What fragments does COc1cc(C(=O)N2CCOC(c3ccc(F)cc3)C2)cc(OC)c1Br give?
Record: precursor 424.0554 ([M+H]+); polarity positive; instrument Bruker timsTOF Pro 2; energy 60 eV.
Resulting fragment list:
tall [>30%] | 78.0468 [C6H6+], 93.0341, 108.0578, 154.9501, 169.9371, 184.9240, 186.9765, 199.9468 [C7H5BrO2+], 214.9708 [C8H8BrO2+]
Ion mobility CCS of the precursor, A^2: 192.5
